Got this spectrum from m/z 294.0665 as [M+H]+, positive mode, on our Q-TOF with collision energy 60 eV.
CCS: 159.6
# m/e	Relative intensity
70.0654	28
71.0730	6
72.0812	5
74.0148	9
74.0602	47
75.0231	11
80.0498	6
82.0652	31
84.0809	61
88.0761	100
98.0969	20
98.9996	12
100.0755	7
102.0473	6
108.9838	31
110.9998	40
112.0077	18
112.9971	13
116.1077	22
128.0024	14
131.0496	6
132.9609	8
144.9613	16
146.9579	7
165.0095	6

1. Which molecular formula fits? C12H17Cl2NO3
2. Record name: 1-(2,6-dichlorophenoxy)-3-[(2-hydroxyethyl)(methyl)amino]propan-2-ol
3. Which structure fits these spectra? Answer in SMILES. CN(CCO)CC(O)COc1c(Cl)cccc1Cl
